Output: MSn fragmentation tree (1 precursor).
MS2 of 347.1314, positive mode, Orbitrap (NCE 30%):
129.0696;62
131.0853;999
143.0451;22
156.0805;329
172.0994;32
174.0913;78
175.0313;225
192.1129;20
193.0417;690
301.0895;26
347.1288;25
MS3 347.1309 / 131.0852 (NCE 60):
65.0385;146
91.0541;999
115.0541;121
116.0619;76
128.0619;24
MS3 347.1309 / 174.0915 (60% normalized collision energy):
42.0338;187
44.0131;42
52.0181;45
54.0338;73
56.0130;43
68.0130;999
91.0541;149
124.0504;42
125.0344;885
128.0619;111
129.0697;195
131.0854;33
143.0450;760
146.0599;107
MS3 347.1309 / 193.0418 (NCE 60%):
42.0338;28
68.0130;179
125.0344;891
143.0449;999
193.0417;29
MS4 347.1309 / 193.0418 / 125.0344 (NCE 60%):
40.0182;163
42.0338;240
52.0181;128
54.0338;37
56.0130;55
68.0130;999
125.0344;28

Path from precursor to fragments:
C17H17F2N4O2+, minus C7H6F2N4O2 gives C10H11+
How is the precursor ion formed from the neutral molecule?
[M+H]+
Formula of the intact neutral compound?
C17H16F2N4O2
Proposed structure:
Cn1nc(-c2nc(C3CCCc4ccccc43)no2)cc1OC(F)F
